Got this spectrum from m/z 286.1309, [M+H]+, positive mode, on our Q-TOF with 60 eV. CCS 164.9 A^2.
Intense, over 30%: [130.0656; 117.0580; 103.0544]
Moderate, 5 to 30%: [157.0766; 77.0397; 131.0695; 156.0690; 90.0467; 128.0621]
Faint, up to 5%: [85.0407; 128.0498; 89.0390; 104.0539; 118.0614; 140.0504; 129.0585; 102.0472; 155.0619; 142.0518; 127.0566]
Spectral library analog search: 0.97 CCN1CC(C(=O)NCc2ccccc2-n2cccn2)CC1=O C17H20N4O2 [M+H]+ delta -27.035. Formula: C14H15N5O2. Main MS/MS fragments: 157.0766 C10H9N2+, 156.0690 C10H8N2+, 130.0656 C9H8N+, 128.0498 C9H6N+, 117.0580 C8H7N+, 90.0467 C7H6+, 85.0407 C3H5N2O+, 77.0397 C6H5+. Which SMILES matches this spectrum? O=C1NCC(C(=O)NCc2ccccc2-n2cccn2)N1.
